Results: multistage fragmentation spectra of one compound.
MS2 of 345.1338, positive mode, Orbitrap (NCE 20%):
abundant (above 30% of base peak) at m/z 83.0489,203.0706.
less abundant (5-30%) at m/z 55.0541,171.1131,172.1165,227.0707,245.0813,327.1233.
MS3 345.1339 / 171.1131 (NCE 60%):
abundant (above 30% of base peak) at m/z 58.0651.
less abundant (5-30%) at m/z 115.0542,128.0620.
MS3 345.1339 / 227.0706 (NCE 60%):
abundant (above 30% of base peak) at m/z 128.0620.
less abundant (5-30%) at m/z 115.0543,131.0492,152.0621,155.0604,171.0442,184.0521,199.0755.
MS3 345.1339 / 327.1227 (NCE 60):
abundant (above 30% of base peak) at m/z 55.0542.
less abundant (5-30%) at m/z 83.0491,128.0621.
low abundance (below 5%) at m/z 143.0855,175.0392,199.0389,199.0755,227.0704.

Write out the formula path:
C19H21O6+, minus C5H10O3 gives C14H11O3+
C19H21O6+, minus H2O gives C19H19O5+
{"adduct": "[M+H]+", "formula": "C19H20O6", "class": "Phenylpropanoids and polyketides > Coumarins and derivatives > Pyranocoumarins", "np_class": "Shikimates and Phenylpropanoids / Coumarins", "name": "Qianhucoumarin A", "smiles": "CC=C(C)C(=O)OC1c2c(ccc3ccc(=O)oc23)OC(C)(C)C1O", "reported_from": "Peucedanum japonicum"}
